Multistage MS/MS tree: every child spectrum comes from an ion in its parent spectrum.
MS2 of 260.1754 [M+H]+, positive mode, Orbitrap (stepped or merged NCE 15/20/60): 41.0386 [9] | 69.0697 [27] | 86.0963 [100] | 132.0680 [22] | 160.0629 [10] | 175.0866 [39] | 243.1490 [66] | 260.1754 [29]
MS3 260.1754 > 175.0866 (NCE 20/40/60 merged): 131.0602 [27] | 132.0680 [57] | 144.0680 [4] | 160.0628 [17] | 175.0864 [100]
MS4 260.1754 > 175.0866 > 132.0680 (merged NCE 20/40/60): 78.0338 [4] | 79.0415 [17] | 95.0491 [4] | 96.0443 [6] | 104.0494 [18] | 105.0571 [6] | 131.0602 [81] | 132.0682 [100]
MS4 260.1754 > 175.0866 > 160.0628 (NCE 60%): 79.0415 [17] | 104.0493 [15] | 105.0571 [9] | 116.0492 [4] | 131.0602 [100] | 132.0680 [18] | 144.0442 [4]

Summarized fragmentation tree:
C15H22N3O+ -(C5H11N)-> C10H11N2O+ -(C2H3O)-> C8H8N2+
C15H22N3O+ -(C5H11N)-> C10H11N2O+ -(CH3)-> C9H8N2O+
Formula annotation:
C15H21N3O
Superclass/class:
Quinolines and derivatives / Aminoquinolines and derivatives
Top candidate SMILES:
COc1cc(NC(C)CCCN)c2ncccc2c1
Chemical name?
Primaquine
